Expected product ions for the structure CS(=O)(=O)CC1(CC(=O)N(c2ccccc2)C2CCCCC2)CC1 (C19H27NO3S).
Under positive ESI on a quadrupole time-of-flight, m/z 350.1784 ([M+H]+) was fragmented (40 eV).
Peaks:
147.048 100 C6H11O2S+
120.045 68 C7H6NO+
83.086 51 C6H11+
94.066 41 C6H8N+
83.050 40 C5H7O+
67.055 36 C5H7+
84.057 28 C5H8O+
175.043 26 C7H11O3S+
85.065 20 C5H9O+
188.107 19 C12H14NO+
81.001 19 CH5O2S+
92.050 18 C6H6N+
69.071 14 C5H9+
202.123 12 C13H16NO+
171.104 9 C12H13N+
77.039 9 C6H5+
Ion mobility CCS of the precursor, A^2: 182.4
